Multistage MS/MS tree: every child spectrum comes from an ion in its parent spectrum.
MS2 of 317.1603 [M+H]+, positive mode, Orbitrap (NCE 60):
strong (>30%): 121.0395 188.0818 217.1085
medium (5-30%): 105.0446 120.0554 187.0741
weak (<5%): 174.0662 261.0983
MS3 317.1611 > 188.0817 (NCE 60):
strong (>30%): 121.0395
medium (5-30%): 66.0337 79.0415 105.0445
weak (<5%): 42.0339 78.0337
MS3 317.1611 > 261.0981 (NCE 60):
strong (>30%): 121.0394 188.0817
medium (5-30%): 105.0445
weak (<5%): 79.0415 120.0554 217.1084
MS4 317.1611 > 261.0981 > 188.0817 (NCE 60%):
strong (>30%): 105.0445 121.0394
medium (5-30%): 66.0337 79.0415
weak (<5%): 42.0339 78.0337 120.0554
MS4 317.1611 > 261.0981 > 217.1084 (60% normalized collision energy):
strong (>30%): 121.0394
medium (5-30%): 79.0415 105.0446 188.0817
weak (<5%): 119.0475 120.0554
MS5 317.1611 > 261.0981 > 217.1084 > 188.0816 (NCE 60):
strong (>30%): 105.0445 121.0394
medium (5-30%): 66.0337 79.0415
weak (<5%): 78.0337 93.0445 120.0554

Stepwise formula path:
C16H21N4O3+ -(C6H11NO2)-> C10H10N3O+
C16H21N4O3+ -(C4H8)-> C12H13N4O3+ -(C2H3NO2)-> C10H10N3O+
C16H21N4O3+ -(C4H8)-> C12H13N4O3+ -(CO2)-> C11H13N4O+ -(CH3N)-> C10H10N3O+
formula: C16H20N4O3
smiles: CC(C)(C)OC(=O)N1CC(Cc2nc(-c3ccncc3)no2)C1
